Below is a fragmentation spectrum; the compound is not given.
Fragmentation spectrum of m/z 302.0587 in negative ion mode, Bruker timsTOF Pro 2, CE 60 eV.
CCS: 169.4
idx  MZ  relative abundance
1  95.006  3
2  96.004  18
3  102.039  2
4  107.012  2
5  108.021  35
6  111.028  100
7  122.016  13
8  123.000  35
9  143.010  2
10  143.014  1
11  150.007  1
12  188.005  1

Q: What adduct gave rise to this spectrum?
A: [M-H]-
Q: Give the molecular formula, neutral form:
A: C12H12F3N3OS
Q: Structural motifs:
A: amide, thiophene, pyrazole, trifluoromethyl
Q: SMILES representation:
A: CCc1ccc(C(=O)Nc2cnn(CC(F)(F)F)c2)s1
